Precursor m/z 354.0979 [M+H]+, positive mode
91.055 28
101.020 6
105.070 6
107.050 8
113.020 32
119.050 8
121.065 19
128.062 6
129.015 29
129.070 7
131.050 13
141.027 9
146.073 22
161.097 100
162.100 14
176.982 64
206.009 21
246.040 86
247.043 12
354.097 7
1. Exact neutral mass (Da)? 353.0897
2. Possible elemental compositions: C12H12F5N5O2 (-1.4 ppm), C17H17F2NO3S (+2.6 ppm), C11H19N3O8S (+3.8 ppm), C9H21FNO10P (+5.4 ppm), C12H15F4N5OS (-7.7 ppm); 97 CHNOPSFCl formulas within 10 ppm
3. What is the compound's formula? C17H17F2NO3S
4. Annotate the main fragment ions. 246.040 C10H10F2NO2S+; 176.982 C6H3F2O2S+; 146.073 C10H10O+; 113.020 C6H3F2+; 91.055 C7H7+
5. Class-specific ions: 91.055 = benzyl/tropylium
6. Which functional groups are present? methoxy, sulfonamide, benzene ring, pyrrolidine, aryl fluoride
7. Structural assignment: COc1ccccc1C1CCN(S(=O)(=O)c2c(F)cccc2F)C1
8. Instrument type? Bruker timsTOF Pro 2
9. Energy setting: 20/40/60 eV combined
10. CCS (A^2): 168.6
